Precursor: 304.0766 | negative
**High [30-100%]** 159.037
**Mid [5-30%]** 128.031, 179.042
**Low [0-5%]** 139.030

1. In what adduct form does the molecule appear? [M-H]-
2. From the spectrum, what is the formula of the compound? C12H9F2N7O
3. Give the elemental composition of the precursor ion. C12H8F2N7O-
4. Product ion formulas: 179.042 C9H5F2N2-, 139.030 C9H3N2-
5. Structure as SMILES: O=C(NCc1nnn[nH]1)c1ccn(-c2ccc(F)cc2F)n1
6. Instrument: Bruker timsTOF Pro 2
7. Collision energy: 40 eV
8. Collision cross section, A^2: 175.1
